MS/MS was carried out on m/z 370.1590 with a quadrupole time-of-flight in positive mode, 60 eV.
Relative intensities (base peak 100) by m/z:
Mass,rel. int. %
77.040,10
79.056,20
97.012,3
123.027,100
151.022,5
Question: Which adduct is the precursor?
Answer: [M+H]+
Question: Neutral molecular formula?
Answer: C20H23N3O2S
Question: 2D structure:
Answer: Cc1cccc(NC(=O)C2CCN(C(=O)c3sccc3C3CC3)CC2)n1
Question: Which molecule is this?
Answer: 1-(3-cyclopropylthiophene-2-carbonyl)-N-(6-methylpyridin-2-yl)piperidine-4-carboxamide
